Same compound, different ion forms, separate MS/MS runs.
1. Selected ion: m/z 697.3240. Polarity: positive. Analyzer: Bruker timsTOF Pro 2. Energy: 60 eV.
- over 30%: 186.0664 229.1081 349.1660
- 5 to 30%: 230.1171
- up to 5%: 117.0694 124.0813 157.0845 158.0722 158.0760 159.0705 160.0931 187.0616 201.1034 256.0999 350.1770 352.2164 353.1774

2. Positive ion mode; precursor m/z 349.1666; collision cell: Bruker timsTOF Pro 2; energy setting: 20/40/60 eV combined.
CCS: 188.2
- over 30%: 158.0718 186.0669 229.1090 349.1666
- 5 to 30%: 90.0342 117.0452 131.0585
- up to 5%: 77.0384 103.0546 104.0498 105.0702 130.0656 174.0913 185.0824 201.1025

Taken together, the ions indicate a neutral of 348.1584 from 697.3240 as [2M+H]+; 348.1593 from 349.1666 as [M+H]+.
- What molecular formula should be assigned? C20H20N4O2
- Assign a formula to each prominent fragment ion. from the [2M+H]+ precursor, 349.1660 C20H21N4O2+, 229.1081 C12H13N4O+, 186.0664 C10H8N3O+
- Deduced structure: c1ccc(C2COCCN2C(=O)c2ccc(-c3nnc(C)[nH]3)cc2)cc1
- Known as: 4-[4-(5-methyl-4H-1,2,4-triazol-3-yl)benzoyl]-3-phenylmorpholine
